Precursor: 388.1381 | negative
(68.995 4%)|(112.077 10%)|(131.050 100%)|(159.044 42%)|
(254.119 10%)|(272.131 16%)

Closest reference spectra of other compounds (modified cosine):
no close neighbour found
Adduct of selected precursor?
[M+HCOO]-
If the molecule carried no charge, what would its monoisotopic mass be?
343.1395
Determine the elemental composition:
C17H20F3NO3
What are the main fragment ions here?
254.119 C16H16NO2-, 159.044 C10H7O2-, 131.050 C9H7O-, 112.077 C6H10NO-, 68.995 CF3-
Which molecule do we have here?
2-[4-(2,2,2-trifluoro-1-hydroxyethyl)piperidine-1-carbonyl]-2,3-dihydro-1H-inden-2-ol
Any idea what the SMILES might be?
O=C(N1CCC(C(O)C(F)(F)F)CC1)C1(O)Cc2ccccc2C1
MS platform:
Bruker timsTOF Pro 2
CE:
40 eV
Collision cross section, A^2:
182.8
